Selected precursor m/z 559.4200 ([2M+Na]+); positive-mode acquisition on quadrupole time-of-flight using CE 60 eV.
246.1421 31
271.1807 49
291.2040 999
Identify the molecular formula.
C15H28N2O2
Note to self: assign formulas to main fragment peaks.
291.2040 C15H28N2NaO2+
Compound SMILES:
COC1(C)CC(NC(=O)C2(N(C)C)CCC2)C1(C)C
